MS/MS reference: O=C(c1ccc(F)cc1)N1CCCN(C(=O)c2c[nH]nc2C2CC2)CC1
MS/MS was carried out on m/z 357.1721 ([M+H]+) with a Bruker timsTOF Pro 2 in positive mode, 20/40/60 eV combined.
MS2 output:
- small [<5%]: 95.0298 [C6H4F+]	180.0826 [C10H11FNO+]
- medium [5-30%]: 80.0499 [C5H6N+]	123.0250 [C7H4FO+]	223.1247 [C12H16FN2O+]	357.1732 [C19H22FN4O2+]
- large [>30%]: 107.0613	135.0563
CCS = 180.5
